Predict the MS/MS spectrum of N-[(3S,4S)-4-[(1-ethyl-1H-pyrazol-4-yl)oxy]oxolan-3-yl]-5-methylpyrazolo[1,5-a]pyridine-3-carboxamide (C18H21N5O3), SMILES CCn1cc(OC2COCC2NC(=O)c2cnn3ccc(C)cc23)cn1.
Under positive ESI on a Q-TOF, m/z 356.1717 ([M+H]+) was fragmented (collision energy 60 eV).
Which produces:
77.039 10
104.050 16
131.061 21
159.056 100
